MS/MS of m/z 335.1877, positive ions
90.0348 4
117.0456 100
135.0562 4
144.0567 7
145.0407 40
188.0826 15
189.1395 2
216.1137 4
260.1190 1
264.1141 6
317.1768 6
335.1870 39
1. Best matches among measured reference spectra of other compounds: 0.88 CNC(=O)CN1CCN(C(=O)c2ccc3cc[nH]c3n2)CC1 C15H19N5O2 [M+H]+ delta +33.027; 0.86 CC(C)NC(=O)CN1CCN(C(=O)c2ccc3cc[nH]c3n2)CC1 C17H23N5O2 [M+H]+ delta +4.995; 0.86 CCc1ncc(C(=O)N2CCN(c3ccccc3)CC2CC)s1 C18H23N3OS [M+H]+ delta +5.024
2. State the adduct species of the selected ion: [M+H]+
3. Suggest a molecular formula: C20H22N4O
4. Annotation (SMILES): CCC1CN(c2ccccc2)CCN1C(=O)c1ccc2cc[nH]c2n1
5. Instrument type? Bruker timsTOF Pro 2
6. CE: stepped 20/40/60 eV
7. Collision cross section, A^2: 180.7
